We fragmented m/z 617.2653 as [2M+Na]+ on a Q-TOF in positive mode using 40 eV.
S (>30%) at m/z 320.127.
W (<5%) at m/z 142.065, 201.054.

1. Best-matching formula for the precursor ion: C30H40F2N2NaO8+
2. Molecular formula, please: C15H20FNO4
3. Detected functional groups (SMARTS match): amide, alcohol, methoxy, benzene ring, pyrrolidine
4. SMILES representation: Cc1ccc(OCC(=O)N2CC(F)CC2CO)c(OC)c1
